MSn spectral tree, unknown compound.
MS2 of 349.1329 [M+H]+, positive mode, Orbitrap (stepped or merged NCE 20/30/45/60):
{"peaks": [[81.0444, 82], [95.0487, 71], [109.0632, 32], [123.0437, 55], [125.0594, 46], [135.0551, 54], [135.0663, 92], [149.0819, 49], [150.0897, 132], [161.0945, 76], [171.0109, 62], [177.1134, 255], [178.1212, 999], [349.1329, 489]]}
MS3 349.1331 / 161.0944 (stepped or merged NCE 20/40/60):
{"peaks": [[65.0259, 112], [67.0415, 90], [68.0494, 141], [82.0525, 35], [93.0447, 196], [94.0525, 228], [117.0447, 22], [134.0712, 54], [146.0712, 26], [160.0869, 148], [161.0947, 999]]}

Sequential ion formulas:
C16H21N4O3S+, minus C7H10NO3S gives C9H11N3+
Formula: C16H20N4O3S
Elucidated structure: COc1ccc(S(=O)(=O)NCc2ccnc(N3CCCC3)n2)cc1
